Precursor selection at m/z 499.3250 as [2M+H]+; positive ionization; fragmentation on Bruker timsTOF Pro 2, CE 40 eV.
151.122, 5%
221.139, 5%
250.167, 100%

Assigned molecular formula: C12H19N5O. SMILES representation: O=C(NCc1c[nH]nn1)C12CCCCC1NCC2.
